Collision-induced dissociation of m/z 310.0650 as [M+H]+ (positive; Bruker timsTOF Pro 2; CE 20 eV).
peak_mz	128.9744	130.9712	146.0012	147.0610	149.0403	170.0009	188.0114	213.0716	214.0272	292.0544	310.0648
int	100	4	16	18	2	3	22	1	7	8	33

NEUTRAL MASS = 309.0568
CANDIDATE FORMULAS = C9H16F4NO2PS (+0.6 ppm), C15H13ClFNO3 (+3.0 ppm), C15H16ClNO2S (-4.2 ppm); 63 CHNOPSFCl formulas within 10 ppm
FORMULA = C15H13ClFNO3
FRAGMENTS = 292.0544 C15H12ClFNO2+, 214.0272 C9H9ClNO3+, 188.0114 C7H7ClNO3+, 170.0009 C7H5ClNO2+, 147.0610 C10H8F+
SMILES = O=C(c1ccoc1Cl)N1CC(O)CC1c1ccc(F)cc1
NAME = 1-(2-chlorofuran-3-carbonyl)-5-(4-fluorophenyl)pyrrolidin-3-ol
